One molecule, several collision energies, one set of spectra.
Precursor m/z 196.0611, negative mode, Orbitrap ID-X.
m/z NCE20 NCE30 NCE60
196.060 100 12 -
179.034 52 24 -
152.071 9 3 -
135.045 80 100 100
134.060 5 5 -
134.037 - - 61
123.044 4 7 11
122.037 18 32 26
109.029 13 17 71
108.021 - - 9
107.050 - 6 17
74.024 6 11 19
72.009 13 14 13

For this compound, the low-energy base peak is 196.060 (C9H10NO4-) and the high-energy base peak is 135.045 (C8H7O2-).
- So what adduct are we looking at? [M-H]-
- Which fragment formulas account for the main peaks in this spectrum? 179.034 C9H7O4-, 135.045 C8H7O2-, 134.037 C8H6O2-, 123.044 C7H7O2-, 122.037 C7H6O2-, 109.029 C6H5O2-, 107.050 C7H7O-, 74.024 C2H4NO2-
- Anyone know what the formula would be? C9H11NO4
- Compound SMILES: NC(Cc1ccc(O)c(O)c1)C(=O)O
- Which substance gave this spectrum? Dl-dopa
